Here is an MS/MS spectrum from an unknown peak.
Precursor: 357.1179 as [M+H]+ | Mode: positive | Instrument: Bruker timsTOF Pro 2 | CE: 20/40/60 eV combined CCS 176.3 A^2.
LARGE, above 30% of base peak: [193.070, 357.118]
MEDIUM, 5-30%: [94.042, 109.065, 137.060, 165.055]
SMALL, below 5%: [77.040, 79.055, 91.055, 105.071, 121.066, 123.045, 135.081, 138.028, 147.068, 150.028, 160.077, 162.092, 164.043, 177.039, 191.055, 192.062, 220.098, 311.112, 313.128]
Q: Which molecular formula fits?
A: C15H15F3N4O3
Q: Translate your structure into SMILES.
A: COc1cccc(C(C(=O)O)N2CCn3c(nnc3C(F)(F)F)C2)c1
